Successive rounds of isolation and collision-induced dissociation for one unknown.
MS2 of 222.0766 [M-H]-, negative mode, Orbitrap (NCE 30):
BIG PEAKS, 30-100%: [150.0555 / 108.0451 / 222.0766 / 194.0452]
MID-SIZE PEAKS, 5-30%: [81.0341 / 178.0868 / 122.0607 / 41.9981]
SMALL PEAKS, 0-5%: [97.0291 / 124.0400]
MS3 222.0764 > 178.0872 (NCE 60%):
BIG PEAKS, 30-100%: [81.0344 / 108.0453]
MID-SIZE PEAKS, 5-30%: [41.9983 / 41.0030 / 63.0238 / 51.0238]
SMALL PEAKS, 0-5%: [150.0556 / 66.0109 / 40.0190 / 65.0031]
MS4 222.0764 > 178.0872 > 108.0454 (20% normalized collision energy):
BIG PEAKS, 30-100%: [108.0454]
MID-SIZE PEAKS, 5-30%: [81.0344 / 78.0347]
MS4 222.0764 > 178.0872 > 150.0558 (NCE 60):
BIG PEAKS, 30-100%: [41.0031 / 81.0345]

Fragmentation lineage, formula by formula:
C11H12NO4- -(CO2)-> C10H12NO2- -(C4H6O)-> C6H6NO-
C11H12NO4- -(CO2)-> C10H12NO2- -(C2H4)-> C8H8NO2-
{"formula": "C11H13NO4", "smiles": "N(C(=O)c1ccoc1C)C1(C(=O)O)CCC1"}
